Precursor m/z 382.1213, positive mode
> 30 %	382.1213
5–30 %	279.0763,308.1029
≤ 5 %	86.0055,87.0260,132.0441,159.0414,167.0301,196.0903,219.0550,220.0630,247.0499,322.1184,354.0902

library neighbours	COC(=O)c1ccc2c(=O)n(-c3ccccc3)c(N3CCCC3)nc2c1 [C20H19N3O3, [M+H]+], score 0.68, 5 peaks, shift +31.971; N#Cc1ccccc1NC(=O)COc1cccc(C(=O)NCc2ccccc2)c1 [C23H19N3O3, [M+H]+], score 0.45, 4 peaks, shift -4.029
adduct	[M+H]+
candidate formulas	C20H19N3O3S (-1.8 ppm), C10H24ClN3O10 (-2.6 ppm), C15H22F2NO6P (-3.3 ppm), C10H20ClF4N7S (+3.9 ppm); 66 CHNOPSFCl formulas within 5 ppm
formula	C20H19N3O3S
smiles	COC(=O)c1ccc2c(=O)n(-c3ccccc3)c(N3CCSCC3)nc2c1
instrument	Orbitrap ID-X
collision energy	merged NCE 20/45/60
